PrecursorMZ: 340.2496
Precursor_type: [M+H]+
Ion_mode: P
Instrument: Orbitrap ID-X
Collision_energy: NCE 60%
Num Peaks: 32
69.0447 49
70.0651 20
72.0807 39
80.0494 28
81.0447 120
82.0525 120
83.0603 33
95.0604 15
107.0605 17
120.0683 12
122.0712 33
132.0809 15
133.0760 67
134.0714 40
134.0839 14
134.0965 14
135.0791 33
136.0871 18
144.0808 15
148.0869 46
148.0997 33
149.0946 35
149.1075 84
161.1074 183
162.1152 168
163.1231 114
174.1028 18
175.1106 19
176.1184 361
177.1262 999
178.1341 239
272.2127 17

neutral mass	339.2423
formula	C20H29N5
smiles	c1cc(CNC(c2ncc[nH]2)C2CCCCC2)cc(N2CCCC2)n1
